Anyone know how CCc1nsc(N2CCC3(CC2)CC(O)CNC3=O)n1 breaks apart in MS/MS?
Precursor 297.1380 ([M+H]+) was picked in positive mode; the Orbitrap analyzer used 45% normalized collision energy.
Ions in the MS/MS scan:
DOMINANT, >30%: m/z 297.1382 [C13H21N4O2S+]	215.0850	137.1074 [C8H13N2+]	120.0808 [C8H10N+]	183.1129 [C9H15N2O2+]	168.1020 [C9H14NO2+]	210.1239
INTERMEDIATE, 5-30%: m/z 169.0795 [C8H13N2S+]	122.0964 [C8H12N+]	242.0959 [C10H16N3O2S+]	182.1051 [C9H14N2O2+]	88.0215	142.0434 [C5H8N3S+]	139.0628 [C7H9NO2+]	124.0756 [C7H10NO+]	115.0325 [C4H7N2S+]	56.0495 [C3H6N+]	152.0528	234.1060 [C12H16N3S+]	166.0863 [C9H12NO2+]
